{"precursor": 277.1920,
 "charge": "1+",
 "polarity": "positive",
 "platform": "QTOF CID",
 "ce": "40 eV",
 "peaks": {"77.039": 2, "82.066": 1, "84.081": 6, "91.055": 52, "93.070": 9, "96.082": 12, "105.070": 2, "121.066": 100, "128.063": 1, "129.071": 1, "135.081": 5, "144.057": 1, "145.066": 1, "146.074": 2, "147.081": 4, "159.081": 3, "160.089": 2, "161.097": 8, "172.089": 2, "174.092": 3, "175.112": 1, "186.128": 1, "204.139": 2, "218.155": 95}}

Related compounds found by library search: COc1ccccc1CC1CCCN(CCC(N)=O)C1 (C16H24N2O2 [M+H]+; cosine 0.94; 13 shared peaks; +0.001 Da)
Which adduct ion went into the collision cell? [M+H]+
Which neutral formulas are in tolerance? C13H25FN2O3 (-0.7 ppm), C9H24N8S (+0.9 ppm), C16H24N2O2 (+3.4 ppm); 9 CHNOPSFCl formulas within 10 ppm
Deduce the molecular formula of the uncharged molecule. C16H24N2O2
Major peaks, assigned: 218.155 C14H20NO+; 121.066 C8H9O+; 91.055 C7H7+
Which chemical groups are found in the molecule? amide; methoxy; tertiary amine; benzene ring; piperidine
Enter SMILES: O=C(CN1CCCC(Cc2ccccc2OC)C1)NC
What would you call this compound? 2-{3-[(2-methoxyphenyl)methyl]piperidin-1-yl}-N-methylacetamide
